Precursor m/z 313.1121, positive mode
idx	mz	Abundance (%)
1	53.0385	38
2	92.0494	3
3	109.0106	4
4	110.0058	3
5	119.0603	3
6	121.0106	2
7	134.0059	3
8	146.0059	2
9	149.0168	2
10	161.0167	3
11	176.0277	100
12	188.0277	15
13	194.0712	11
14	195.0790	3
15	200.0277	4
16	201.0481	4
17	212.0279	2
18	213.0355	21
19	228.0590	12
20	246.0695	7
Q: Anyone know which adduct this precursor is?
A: [M+H]+
Q: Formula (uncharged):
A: C16H16N4OS
Q: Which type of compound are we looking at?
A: Pyrazolopyrimidines / Pyrazolo1,5-apyrimidines
Q: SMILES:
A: CCc1cc(C(=O)NC2CC2)nc2cc(-c3ccsc3)nn12
Q: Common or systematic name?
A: N-CYCLOPROPYL-7-ETHYL-2-(THIOPHEN-3-YL)PYRAZOLO[1,5-A]PYRIMIDINE-5-CARBOXAMIDE
Q: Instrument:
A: Orbitrap ID-X
Q: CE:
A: 60% (normalized)
